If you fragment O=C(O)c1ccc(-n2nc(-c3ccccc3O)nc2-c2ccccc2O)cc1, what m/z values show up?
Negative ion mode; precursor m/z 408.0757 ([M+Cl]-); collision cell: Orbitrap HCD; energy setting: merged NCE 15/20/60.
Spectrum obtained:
+++ > 30 %: 118.0292, 252.0770 [C14H10N3O2-], 372.0972 [C21H14N3O4-]
++ 5–30 %: 133.0400, 328.1079 [C20H14N3O2-]
+ ≤ 5 %: 93.0339 [C6H5O-], 132.0322, 209.0711
